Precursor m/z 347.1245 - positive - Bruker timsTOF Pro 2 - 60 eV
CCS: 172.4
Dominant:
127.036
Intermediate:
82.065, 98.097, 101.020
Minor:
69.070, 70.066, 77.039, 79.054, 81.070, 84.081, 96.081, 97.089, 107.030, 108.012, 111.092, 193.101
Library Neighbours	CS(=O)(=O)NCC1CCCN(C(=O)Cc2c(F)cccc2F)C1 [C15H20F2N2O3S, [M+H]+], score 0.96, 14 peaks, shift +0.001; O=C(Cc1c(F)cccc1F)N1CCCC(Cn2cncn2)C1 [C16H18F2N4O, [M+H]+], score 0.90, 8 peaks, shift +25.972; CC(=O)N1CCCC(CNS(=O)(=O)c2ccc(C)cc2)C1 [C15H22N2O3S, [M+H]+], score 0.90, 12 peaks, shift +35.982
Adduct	[M+H]+
Formula	C15H20F2N2O3S
Smiles	CS(=O)(=O)NCC1CCCN(C(=O)Cc2cc(F)ccc2F)C1
